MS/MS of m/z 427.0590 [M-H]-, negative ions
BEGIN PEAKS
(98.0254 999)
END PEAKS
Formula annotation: C18H15F3N2O5S
Write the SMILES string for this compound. O=C1CCC(=O)N1Cc1ccc(NS(=O)(=O)c2ccccc2OC(F)(F)F)cc1
Instrument: Bruker timsTOF Pro 2
Which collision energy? 60 eV
Collision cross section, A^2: 193.1
